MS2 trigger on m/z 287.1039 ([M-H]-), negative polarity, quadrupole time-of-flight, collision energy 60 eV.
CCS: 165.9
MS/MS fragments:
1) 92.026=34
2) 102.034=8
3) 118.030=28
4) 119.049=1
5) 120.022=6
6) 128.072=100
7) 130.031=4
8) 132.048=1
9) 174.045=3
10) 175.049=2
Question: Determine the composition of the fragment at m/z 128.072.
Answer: C6H10NO2-
Question: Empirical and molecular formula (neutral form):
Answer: C15H16N2O4
Question: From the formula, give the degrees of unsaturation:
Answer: 9
Question: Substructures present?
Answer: carboxylic acid, amide, benzene ring, piperidine
Question: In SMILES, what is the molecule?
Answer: c12ccccc1onc2CC(=O)N1CCCC(C(=O)O)C1
